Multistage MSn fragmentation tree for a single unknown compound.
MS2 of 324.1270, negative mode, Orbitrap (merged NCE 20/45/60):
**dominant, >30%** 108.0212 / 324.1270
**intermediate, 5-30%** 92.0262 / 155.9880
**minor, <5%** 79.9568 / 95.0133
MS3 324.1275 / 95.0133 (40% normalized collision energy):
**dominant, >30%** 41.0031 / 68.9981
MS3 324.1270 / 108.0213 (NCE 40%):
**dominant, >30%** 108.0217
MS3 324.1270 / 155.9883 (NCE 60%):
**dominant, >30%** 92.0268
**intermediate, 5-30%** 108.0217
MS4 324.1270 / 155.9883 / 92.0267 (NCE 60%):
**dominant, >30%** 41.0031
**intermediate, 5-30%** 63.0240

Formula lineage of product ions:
C16H22NO4S-, minus C10H18NO gives C6H4O3S-, minus O2S gives C6H4O-
1. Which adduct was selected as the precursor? [M-H]-
2. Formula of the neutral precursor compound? C16H23NO4S
3. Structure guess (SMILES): CC1CCC(N(C)C(=O)CS(=O)(=O)c2ccc(O)cc2)CC1
